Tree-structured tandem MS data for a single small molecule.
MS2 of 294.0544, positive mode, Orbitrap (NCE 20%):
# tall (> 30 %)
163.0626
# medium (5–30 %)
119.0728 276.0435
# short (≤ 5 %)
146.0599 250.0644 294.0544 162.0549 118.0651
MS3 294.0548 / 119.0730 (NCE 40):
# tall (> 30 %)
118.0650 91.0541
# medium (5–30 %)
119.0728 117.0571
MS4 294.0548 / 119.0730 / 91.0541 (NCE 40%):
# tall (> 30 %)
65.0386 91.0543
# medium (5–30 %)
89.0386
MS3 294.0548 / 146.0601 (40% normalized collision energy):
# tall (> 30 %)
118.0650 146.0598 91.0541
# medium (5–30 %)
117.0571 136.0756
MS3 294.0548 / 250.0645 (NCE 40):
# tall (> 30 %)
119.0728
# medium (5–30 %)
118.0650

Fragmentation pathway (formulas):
C12H12N3O4S+, minus C4H3N2O4S gives C8H9N+, minus CH2N gives C7H7+
C12H12N3O4S+, minus C3H4N2O3S gives C9H8NO+
C12H12N3O4S+, minus CO2 gives C11H12N3O2S+
{"adduct": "[M+H]+", "formula": "C12H11N3O4S", "smiles": "O=C(O)c1ccc2c(c1)CCN2S(=O)(=O)c1cnc[nH]1"}
